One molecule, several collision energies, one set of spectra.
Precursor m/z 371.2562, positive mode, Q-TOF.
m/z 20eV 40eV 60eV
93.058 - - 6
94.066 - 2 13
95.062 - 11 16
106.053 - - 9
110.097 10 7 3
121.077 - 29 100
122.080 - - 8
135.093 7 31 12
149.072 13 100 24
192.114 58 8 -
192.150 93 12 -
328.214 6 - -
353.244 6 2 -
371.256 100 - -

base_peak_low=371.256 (C20H31N6O+); base_peak_high=121.077 (C7H9N2+)
1. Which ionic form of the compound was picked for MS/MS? [M+H]+
2. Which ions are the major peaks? 192.150 C11H18N3+; 192.114 C10H14N3O+; 149.072 C8H9N2O+; 135.093 C8H11N2+; 121.077 C7H9N2+; 95.062 C5H7N2+; 94.066 C6H8N+
3. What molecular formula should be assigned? C20H30N6O
4. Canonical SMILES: CN(CC1CCCN(C)C1c1cnn(C)c1)C(=O)c1ccc(N(C)C)cn1
